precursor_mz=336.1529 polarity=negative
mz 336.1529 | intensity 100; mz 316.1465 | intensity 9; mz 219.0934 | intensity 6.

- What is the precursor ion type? [M-H]-
- Which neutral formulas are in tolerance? C17H21F2N3O2 (0.0 ppm), C12H19N9O3 (-2.7 ppm), C13H28N3O3PS (+3.8 ppm); 21 CHNOPSFCl formulas within 5 ppm
- Which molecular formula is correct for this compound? C17H21F2N3O2
- Which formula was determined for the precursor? C17H20F2N3O2-
- Major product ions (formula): 316.1465 C17H19FN3O2-, 219.0934 C12H12FN2O-
- Structural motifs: amide, lactam, aniline nitrogen, benzene ring, piperidine, aryl fluoride
- Inferred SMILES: O=C1CCCC(C(=O)Nc2cc(F)c(F)cc2N2CCCCC2)N1
- MS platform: Orbitrap ID-X
- Energy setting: 20% (normalized)
